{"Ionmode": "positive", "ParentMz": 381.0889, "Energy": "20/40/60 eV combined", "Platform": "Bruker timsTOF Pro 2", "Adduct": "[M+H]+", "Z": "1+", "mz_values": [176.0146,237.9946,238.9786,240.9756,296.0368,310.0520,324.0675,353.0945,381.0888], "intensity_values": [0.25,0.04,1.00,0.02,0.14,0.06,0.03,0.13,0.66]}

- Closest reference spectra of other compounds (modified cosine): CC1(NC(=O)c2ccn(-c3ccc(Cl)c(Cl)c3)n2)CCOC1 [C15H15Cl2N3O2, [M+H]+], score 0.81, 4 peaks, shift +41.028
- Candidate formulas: C14H19Cl2FN4O3 (-0.5 ppm), C17H18Cl2N4O2 (+2.5 ppm), C11H25ClN2O6S2 (-6.9 ppm); 180 CHNOPSFCl formulas within 10 ppm
- Formula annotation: C17H18Cl2N4O2
- Annotated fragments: 353.0945 C16H19Cl2N4O+, 296.0368 C13H12Cl2N3O+, 238.9786 C10H5Cl2N2O+
- Double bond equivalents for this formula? 10
- Tentative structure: CCN1CCCN(C(=O)c2ccn(-c3ccc(Cl)cc3Cl)n2)CC1=O
